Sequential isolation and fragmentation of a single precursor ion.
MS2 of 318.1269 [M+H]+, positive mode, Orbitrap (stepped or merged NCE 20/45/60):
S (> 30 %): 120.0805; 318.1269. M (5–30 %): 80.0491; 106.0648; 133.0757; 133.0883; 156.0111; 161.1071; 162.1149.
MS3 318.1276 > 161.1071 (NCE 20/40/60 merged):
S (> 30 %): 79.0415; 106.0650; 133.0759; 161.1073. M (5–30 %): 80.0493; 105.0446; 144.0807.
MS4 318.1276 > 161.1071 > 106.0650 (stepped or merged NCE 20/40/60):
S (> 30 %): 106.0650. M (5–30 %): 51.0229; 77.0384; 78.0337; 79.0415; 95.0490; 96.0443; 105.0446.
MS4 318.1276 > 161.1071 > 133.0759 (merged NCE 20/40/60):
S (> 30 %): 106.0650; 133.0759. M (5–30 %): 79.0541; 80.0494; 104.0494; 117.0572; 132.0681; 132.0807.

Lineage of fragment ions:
C16H20N3O2S+ -(C6H7NO2S)-> C10H13N2+ -(C3H5N)-> C7H8N+
C16H20N3O2S+ -(C6H7NO2S)-> C10H13N2+ -(C2H4)-> C8H9N2+
Molecular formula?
C16H19N3O2S
Assigned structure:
Nc1ccc(S(=O)(=O)N2CCCCC2c2cccnc2)cc1
